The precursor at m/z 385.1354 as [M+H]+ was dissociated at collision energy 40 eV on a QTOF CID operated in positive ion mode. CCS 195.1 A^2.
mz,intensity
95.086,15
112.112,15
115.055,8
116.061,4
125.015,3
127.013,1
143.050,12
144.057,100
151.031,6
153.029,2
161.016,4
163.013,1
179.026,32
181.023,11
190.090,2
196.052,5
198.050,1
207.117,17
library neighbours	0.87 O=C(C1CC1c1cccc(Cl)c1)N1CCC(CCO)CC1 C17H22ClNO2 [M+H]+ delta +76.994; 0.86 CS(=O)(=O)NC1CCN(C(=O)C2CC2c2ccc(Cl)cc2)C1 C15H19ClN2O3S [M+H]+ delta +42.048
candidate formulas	C18H25ClN2O3S (+1.8 ppm), C14H23F6O3P (-2.0 ppm), C14H24O12 (+3.5 ppm); 134 CHNOPSFCl formulas within 10 ppm
formula	C18H25ClN2O3S
fragments	179.026 C10H8ClO+, 143.050 C10H7O+, 115.055 C9H7+, 112.112 C7H14N+, 95.086 C7H11+
diagnostic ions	125.015 = chlorobenzyl
smiles	CS(=O)(=O)NC1CCCCC1CNC(=O)C1CC1c1ccc(Cl)cc1
